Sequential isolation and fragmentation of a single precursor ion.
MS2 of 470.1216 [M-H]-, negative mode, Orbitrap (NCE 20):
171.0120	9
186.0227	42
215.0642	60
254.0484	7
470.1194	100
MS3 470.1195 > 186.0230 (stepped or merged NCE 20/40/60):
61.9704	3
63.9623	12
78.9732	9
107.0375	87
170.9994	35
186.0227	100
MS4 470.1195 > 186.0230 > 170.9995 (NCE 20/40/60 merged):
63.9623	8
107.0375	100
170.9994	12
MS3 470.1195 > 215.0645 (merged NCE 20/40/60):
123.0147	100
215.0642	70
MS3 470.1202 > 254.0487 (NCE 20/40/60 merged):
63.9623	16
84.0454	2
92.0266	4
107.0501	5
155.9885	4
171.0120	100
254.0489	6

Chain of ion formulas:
C23H24N3O4S2- -(C16H16N2OS)-> C7H8NO3S- -(CH3)-> C6H5NO3S-
C23H24N3O4S2- -(C11H13NO4S)-> C12H11N2S-
C23H24N3O4S2- -(C12H12N2S)-> C11H12NO4S-
Proposed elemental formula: C23H25N3O4S2. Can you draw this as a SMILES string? C(CCNS(=O)(=O)c1ccc(OC)cc1)C(=O)Nc1ccc(Sc2ccc(N)cc2)cc1. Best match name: BI-6C9.
